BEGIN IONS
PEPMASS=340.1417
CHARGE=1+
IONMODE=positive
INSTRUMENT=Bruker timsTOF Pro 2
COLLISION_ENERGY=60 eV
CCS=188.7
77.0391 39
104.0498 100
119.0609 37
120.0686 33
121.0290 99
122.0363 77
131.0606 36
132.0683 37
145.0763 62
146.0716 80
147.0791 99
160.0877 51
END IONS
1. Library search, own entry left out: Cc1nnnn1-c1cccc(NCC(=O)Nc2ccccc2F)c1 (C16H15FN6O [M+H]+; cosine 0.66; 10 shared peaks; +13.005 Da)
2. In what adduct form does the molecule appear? [M+H]+
3. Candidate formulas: C14H24ClF2N3S (-1.0 ppm), C9H21F4N5O2S (-2.3 ppm), C11H19F2N5O5 (-3.0 ppm), C17H17N5O3 (+3.8 ppm); 46 CHNOPSFCl formulas within 10 ppm
4. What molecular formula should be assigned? C17H17N5O3
5. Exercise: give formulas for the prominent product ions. 121.0290 C7H5O2+; 104.0498 C7H6N+; 77.0391 C6H5+
6. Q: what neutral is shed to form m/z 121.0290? C10H13N5O
7. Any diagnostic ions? 77.0391 = phenyl
8. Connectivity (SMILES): COc1ccccc1OCC(=O)Nc1cccc(-n2nnnc2C)c1
9. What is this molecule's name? 2-(2-methoxyphenoxy)-N-[3-(5-methyl-1H-1,2,3,4-tetrazol-1-yl)phenyl]acetamide
